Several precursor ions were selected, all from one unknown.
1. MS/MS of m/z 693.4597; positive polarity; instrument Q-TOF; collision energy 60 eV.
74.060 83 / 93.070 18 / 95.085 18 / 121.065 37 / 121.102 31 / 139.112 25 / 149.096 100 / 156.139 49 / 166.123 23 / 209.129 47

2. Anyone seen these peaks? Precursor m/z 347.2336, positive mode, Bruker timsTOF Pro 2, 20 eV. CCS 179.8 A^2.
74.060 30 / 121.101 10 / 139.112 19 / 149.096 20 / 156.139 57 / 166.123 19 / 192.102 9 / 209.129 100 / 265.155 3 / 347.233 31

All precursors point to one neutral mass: 346.2262 from 693.4597 as [2M+H]+, 346.2263 from 347.2336 as [M+H]+.
Based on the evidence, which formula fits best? C20H30N2O3. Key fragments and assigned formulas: from the [2M+H]+ precursor, 209.129 C11H17N2O2+, 156.139 C9H18NO+, 149.096 C10H13O+, 121.065 C8H9O+, 74.060 C3H8NO+. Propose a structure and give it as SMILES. C(C)(Cc1cccc(OC)c1)NC(=O)NC1CCOC2(CCCC2)C1.
